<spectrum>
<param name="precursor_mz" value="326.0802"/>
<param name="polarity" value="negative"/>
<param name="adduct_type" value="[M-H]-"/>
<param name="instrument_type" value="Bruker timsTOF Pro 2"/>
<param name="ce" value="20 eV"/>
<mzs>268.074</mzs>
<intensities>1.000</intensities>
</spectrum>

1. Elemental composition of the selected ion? C15H17ClNO5-
2. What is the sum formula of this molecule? C15H18ClNO5
3. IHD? 7
4. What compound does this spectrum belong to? 2-[2-chloro-4-(2-methyloxane-4-amido)phenoxy]acetic acid
5. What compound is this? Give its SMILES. CC1CC(C(=O)Nc2ccc(OCC(=O)O)c(Cl)c2)CCO1
